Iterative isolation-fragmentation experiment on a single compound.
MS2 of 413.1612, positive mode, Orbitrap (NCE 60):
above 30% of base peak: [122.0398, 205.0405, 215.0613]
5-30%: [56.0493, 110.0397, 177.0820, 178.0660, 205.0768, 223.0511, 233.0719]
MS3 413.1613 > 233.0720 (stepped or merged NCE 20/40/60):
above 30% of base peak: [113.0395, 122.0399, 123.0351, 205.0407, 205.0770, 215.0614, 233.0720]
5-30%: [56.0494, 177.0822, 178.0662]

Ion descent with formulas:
C21H22FN4O4+ -(C9H12N2O2)-> C12H10FN2O2+
Question: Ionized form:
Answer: [M+H]+
Question: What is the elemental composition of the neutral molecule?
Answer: C21H21FN4O4
Question: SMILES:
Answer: CCOc1cn(-c2ccc(F)cc2)nc1C(=O)N1CCN(C(=O)c2ccco2)CC1
